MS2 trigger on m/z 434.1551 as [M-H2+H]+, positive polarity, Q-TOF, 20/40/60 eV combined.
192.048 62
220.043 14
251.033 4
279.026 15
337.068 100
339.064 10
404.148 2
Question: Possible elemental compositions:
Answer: C23H30ClNO3S (0.0 ppm), C16H30ClN7OS2 (-1.6 ppm), C32H21NO (+2.7 ppm), C21H29N3O3S2 (-3.6 ppm), C16H24ClF2N7O3 (+8.6 ppm); 176 CHNOPSFCl formulas within 10 ppm
Question: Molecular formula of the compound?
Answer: C21H29N3O3S2
Question: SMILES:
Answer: n1(CCOC)c(SCC(=O)NC2CCCCC2)nc2sc3c(c2c1=O)CCCC3
